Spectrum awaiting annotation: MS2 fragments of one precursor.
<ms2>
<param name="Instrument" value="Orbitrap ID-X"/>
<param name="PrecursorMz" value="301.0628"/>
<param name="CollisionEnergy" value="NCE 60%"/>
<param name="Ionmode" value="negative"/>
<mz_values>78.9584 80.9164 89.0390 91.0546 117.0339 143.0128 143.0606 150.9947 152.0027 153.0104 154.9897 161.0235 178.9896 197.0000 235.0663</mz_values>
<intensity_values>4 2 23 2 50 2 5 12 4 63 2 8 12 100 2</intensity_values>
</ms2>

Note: [M-H]- assumed; M = 301.0628 + 1.0073 = 302.0701 Da.
Filtering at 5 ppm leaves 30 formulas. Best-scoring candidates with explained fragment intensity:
C7H13ClF2N6O3 -1.6 ppm, 90%
C16H15O4P -2.4 ppm, 98%
C8H11FN8O2S -3.0 ppm, 95%
C17H15ClO3 -3.0 ppm, 97%
C9H15N6O2PS -4.7 ppm, 95%
C17H15ClO3 and C16H15O4P explain the fragments about equally well. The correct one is C17H15ClO3 (-3.0 ppm, RDBE 10).
Fragments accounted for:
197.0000 C9H6ClO3-, loss of C8H8
178.9896 C9H4ClO2-, loss of C8H10O
161.0235 C9H5O3-, loss of C8H9Cl
153.0104 C8H6ClO-, loss of C9H8O2
150.9947 C8H4ClO-, loss of C9H10O2
117.0339 C8H5O-, loss of C9H9ClO2
89.0390 C7H5-, loss of C10H9ClO3
Fragment-to-structure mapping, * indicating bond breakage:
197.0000 *OC(=O)C=Cc1ccc(Cl)c(O)c1
178.9896 *C(=O)C=Cc1ccc(Cl)c(O)c1
161.0235 *OC(=O)C=Cc1ccc(*)c(O)c1
153.0104 *C=Cc1ccc(Cl)c(O)c1
With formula C17H15ClO3, the structure that explains the spectrum is O=C(C=Cc1ccc(Cl)c(O)c1)OCCc1ccccc1.
